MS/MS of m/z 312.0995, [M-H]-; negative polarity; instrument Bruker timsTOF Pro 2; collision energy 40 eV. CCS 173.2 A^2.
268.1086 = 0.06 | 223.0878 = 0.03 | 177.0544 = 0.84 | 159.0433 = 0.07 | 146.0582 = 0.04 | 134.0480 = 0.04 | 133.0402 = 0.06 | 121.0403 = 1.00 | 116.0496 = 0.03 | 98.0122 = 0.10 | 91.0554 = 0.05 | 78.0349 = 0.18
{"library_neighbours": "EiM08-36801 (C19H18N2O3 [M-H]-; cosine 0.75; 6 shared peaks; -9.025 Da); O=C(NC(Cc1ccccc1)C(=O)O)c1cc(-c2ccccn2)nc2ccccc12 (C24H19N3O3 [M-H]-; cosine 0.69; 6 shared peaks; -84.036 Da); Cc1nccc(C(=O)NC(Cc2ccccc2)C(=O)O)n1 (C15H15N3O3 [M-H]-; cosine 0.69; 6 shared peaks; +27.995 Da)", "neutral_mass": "313.1063", "formula": "C16H15N3O4", "smiles": "NC(=O)C(Cc1ccccc1)NC(=O)c1ccnc(C(=O)O)c1"}
